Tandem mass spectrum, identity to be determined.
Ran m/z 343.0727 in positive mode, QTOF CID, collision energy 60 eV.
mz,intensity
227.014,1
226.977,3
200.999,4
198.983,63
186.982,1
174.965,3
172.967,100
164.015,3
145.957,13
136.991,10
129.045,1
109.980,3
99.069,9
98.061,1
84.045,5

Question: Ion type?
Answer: [M+H]+
Question: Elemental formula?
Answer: C14H16Cl2N4O2
Question: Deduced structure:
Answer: CC1OCCN(Cc2cn3cc(Cl)cc(Cl)c3n2)C1C(N)=O
